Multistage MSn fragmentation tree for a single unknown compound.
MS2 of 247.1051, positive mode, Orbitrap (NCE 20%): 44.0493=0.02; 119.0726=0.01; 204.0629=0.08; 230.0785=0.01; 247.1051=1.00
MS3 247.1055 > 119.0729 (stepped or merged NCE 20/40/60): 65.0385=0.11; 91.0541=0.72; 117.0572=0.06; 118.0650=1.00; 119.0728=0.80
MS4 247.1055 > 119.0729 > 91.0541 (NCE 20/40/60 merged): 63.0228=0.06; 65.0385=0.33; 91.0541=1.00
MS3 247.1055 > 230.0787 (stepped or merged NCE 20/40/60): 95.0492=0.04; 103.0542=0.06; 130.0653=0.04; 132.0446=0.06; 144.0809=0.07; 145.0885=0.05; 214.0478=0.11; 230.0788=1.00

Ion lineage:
C11H14F3N2O+ -(C3H5F3NO)-> C8H9N+ -(CH2N)-> C7H7+
C11H14F3N2O+ -(H3N)-> C11H11F3NO+
ADDUCT	[M+H]+
FORMULA	C11H13F3N2O
SMILES	C1CN(c2ccc(OC(F)(F)F)cc2)CCN1
